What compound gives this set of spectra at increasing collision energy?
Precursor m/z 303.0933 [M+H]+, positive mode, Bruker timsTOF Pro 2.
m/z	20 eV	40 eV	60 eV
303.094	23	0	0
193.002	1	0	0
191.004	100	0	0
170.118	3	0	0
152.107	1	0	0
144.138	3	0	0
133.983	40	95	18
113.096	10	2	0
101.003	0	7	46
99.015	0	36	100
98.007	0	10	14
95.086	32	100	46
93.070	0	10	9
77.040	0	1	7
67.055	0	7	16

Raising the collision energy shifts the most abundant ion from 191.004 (C6H8ClN2OS+) to 99.015 (C4H5NS+).
Question: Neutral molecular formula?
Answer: C13H19ClN2O2S
Question: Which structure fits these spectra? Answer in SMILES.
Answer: CN(C(=O)Nc1ccsc1Cl)C1CCC(CO)CC1
